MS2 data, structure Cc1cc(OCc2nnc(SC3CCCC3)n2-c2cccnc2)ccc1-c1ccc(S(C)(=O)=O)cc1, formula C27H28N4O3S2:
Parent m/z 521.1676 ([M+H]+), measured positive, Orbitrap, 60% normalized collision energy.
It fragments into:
105.0446 22 | 106.0399 22 | 119.0603 21 | 123.0011 62 | 132.0555 30 | 133.0633 549 | 137.0167 28 | 150.0119 339 | 151.0198 282 | 158.0586 23
164.0275 23 | 184.0883 40 | 191.0385 999 | 192.0462 86
